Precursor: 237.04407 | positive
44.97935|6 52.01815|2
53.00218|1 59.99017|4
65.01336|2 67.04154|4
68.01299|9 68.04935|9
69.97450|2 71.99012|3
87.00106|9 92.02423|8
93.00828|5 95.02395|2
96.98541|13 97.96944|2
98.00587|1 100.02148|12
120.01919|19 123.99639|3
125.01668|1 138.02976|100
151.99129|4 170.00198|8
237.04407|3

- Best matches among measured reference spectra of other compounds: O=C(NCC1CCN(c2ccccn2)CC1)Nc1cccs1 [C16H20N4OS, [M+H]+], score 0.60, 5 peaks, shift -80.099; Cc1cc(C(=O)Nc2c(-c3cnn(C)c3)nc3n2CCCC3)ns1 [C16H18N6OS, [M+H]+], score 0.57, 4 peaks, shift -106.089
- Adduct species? [M+H]+
- Neutral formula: C9H8N4O2S
- Parent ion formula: C9H9N4O2S+
- What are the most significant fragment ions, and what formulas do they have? 96.98541 C3HN2S+, 93.00828 C4HN2O+, 87.00106 C2H3N2S+
- Compound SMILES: O=C(O)c1cn(-c2nc(C3CC3)ns2)cn1
- MS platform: Orbitrap ID-X
- CE: NCE 60
